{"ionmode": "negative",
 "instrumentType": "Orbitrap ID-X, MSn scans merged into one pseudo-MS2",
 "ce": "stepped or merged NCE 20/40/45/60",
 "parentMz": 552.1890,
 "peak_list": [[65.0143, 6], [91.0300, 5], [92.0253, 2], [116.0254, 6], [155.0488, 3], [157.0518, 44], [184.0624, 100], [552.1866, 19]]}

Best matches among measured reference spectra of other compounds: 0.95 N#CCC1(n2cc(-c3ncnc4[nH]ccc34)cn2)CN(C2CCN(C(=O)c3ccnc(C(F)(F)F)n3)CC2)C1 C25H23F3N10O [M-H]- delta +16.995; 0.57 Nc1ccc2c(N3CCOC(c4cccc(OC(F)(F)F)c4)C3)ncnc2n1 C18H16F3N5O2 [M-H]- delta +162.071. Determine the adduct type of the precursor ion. [M-H]-. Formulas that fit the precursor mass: C26H23F4N9O (+0.2 ppm), C23H41ClN3O4PS2 (-0.3 ppm), C21H37F5N3O2PS2 (-4.0 ppm), C20H37Cl2N9OS2 (+4.2 ppm), C22H32ClN9O4S (-4.3 ppm); 235 CHNOPSFCl formulas within 5 ppm. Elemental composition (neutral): C26H23F4N9O. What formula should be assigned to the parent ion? C26H22F4N9O-. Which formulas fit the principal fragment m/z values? 184.0624 C9H6N5-; 157.0518 C8H5N4-; 65.0143 C3HN2-. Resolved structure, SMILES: N#CCC1(n2cc(-c3ncnc4[nH]ccc34)cn2)CN(C2CCN(C(=O)c3ccnc(C(F)(F)F)c3F)CC2)C1. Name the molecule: Itacitinib.
